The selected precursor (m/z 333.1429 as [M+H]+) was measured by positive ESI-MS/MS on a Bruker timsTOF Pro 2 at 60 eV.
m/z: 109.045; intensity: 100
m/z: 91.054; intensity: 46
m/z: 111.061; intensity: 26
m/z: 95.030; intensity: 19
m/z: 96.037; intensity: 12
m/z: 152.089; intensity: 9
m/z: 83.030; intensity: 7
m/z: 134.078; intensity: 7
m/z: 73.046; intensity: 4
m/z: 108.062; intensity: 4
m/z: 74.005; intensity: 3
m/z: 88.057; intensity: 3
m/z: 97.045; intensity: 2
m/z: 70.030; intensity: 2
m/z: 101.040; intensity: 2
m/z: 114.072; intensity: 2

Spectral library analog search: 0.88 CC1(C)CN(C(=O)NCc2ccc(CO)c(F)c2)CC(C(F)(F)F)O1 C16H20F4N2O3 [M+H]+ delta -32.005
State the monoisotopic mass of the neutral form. 332.1348
Formulas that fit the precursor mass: C10H23ClF2N6S (-1.6 ppm), C15H19F3N2O3 (+2.5 ppm), C18H16N6O (-8.8 ppm); 63 CHNOPSFCl formulas within 10 ppm
Formula: C15H19F3N2O3
Lost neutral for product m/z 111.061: C8H12F2N2O3
Which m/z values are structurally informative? 109.045 = fluorobenzyl, 91.054 = benzyl/tropylium
Predicted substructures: alcohol, urea, benzene ring, morpholine, aryl fluoride
Library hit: 2-(difluoromethyl)-N-{[3-fluoro-4-(hydroxymethyl)phenyl]methyl}-2-methylmorpholine-4-carboxamide
Annotation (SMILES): CC1(C(F)F)CN(C(=O)NCc2ccc(CO)c(F)c2)CCO1
